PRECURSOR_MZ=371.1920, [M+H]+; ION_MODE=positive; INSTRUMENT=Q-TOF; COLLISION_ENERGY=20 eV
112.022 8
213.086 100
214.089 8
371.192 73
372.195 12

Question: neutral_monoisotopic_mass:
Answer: 370.1839
Question: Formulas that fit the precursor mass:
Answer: C19H31ClN2OS (+0.4 ppm), C15H30O10 (+2.2 ppm), C17H27FN4O2S (+2.3 ppm), C12H28ClFN8S (+4.6 ppm); 63 CHNOPSFCl formulas within 10 ppm
Question: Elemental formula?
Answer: C17H27FN4O2S
Question: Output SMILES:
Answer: Cc1ncsc1CN1CC(F)CC1CN(C)CC(=O)N1CCOCC1
